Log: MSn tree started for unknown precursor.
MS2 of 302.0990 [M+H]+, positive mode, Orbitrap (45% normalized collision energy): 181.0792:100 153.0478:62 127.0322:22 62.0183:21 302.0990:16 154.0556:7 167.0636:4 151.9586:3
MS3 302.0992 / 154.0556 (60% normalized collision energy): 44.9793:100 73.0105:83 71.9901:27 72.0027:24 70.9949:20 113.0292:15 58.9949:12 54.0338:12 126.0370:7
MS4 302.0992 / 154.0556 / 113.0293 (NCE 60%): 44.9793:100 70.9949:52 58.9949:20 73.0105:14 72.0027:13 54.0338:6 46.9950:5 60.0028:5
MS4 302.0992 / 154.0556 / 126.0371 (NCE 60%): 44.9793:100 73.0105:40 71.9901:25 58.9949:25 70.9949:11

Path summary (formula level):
C12H20N3O2S2+, minus C5H10NO2S gives C7H10N2S+, minus C2H3N gives C5H7NS+
C12H20N3O2S2+, minus C5H10NO2S gives C7H10N2S+, minus CH2N gives C6H8NS+
{"formula": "C12H19N3O2S2", "smiles": "Cc1cnc(N2CCCC(NS(=O)(=O)C3CC3)C2)s1"}
